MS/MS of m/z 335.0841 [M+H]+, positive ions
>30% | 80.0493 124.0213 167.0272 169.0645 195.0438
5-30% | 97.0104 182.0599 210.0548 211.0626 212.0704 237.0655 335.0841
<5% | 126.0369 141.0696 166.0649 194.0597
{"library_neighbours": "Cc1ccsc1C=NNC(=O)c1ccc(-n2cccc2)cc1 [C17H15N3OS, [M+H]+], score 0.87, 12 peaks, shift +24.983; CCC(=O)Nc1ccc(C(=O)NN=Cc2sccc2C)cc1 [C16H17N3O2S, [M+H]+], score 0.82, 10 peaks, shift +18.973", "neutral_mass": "334.0776", "formula": "C19H14N2O2S", "fragments": "195.0438 C13H7O2+; 169.0645 C12H9O+; 124.0213 C6H6NS+", "smiles": "Cc1ccsc1C=NNC(=O)c1cc2c(ccc3ccccc32)o1", "instrument": "Orbitrap ID-X", "collision_energy": "NCE 30%"}
